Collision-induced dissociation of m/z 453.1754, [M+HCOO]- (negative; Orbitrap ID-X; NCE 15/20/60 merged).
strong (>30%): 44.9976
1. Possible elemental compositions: C20H23F3N4O2 (-0.3 ppm), C19H34Cl2N2OS (+0.8 ppm), C18H34ClN2O2PS (+1.2 ppm), C14H29Cl2F3N6 (-2.7 ppm); 65 CHNOPSFCl formulas within 5 ppm
2. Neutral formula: C20H23F3N4O2
3. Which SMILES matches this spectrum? CCC(=O)NCc1nc2c(n1CC)CN(C(=O)c1ccccc1C(F)(F)F)CC2
